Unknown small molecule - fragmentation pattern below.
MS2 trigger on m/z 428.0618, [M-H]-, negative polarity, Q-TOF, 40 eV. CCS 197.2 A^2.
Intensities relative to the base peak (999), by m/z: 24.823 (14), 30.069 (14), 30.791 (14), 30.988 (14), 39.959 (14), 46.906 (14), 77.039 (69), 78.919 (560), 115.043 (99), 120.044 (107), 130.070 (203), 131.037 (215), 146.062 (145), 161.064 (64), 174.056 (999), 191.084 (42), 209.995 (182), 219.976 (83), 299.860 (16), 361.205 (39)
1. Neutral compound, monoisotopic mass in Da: 429.0688
2. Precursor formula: C20H19BrN3O3-
3. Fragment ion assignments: 209.995 C9H9BrN-; 191.084 C10H11N2O2-; 174.056 C10H8NO2-; 146.062 C9H8NO-; 131.037 C8H5NO-; 115.043 C8H5N-; 78.919 Br-; 77.039 C6H5-
4. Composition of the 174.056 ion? C10H8NO2-
5. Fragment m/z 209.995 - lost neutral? C11H10N2O3
6. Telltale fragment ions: 78.919 = bromide
7. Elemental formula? C20H20BrN3O3
8. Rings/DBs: 12
9. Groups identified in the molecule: amide; lactam; benzene ring; piperazine; aryl bromide
10. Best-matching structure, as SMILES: CC(NC(=O)c1ccccc1)C(=O)N1CCNC(=O)C1c1ccc(Br)cc1
11. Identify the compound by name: N-{1-[2-(4-bromophenyl)-3-oxopiperazin-1-yl]-1-oxopropan-2-yl}benzamide
